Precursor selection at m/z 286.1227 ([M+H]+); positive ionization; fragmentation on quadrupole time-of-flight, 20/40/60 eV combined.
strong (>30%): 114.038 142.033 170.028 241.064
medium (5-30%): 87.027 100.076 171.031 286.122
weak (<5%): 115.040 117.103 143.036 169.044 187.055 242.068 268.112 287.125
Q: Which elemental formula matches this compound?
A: C12H19N3O3S
Q: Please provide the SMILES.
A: Cc1sc(=O)n(CC(=O)NCCC(=O)N(C)C)c1C
